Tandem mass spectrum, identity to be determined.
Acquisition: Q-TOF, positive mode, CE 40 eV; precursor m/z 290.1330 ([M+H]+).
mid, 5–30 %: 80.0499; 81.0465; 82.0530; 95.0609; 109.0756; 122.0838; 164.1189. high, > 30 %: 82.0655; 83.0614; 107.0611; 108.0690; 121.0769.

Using [M+H]+, the arithmetic 290.1330 - 1.0073 gives 289.1257 Da for M.
Taking C15H19N3OS from the 27 candidates at 10 ppm (+2.9 ppm error, RDBE 8).
Fragment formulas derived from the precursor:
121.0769 C7H9N2+, loss of C8H11NOS
108.0690 C6H8N2+, loss of C9H12NOS
107.0611 C6H7N2+, loss of C9H13NOS
83.0614 C4H7N2+, loss of C11H13NOS
82.0655 C5H8N+, loss of C10H12N2OS
Cleaved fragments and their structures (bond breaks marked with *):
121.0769 *CC(C*)n1cc(C)cn1
83.0614 *n1cc(C)cn1
82.0655 *CCN1CC(*)C1
Spectrum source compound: Cc1cnn(C2CN(CCS(=O)c3ccccc3)C2)c1, C15H19N3OS.
